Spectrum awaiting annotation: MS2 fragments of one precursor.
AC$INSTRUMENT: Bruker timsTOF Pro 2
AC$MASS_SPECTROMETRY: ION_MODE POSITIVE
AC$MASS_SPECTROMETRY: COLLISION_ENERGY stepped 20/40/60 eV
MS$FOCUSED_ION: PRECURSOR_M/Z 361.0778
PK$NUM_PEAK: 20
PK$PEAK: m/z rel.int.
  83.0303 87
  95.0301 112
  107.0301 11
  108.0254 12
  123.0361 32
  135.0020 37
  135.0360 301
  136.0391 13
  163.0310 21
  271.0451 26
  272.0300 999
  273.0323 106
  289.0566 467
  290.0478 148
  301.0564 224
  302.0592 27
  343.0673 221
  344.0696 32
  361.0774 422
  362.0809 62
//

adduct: [M+H]+
neutral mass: 360.0692
precursor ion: C16H14FN4O3S+
fragments: 301.0564 C14H10FN4OS+; 289.0566 C13H10FN4OS+; 272.0300 C13H7FN3OS+
neutral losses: C2H4O2 (acetic acid) to 301.0564
formula: C16H13FN4O3S
rdbe: 12
groups: carboxylic acid; amide; benzene ring; thiophene; aryl fluoride
smiles: O=C(O)CCNC(=O)c1nc(-c2cccs2)n(-c2ccc(F)cc2)n1
